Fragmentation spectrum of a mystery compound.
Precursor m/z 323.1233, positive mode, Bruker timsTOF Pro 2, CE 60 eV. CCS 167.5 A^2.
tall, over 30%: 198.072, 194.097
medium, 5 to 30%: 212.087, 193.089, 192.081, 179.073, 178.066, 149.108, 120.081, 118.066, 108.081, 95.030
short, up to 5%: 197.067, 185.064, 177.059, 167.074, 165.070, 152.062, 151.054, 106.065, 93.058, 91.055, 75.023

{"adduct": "[M+H]+", "formula": "C16H19FN2O2S", "smiles": "Cc1ccc(NS(=O)(=O)c2ccccc2F)c(CN(C)C)c1", "name": "N-{2-[(dimethylamino)methyl]-4-methylphenyl}-2-fluorobenzene-1-sulfonamide"}
